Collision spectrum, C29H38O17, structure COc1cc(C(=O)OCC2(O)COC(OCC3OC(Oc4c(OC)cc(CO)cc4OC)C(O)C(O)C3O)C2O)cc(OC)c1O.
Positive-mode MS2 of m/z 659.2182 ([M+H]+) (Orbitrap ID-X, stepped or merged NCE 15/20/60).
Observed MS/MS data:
97.0281 100 "C5H5O2+"
153.0546 15 "C8H9O3+"
171.0650 8 "C8H11O4+"
181.0497 71 "C9H9O4+"
185.0811 14 "C9H13O4+"
199.0604 10 "C9H11O5+"
211.0604 43 "C10H11O5+"
263.0916 61 "C14H15O5+"
271.0815 15 "C12H15O7+"
277.0710 50 "C14H13O6+"
295.0818 51 "C14H15O7+"
313.0923 24 "C14H17O8+"
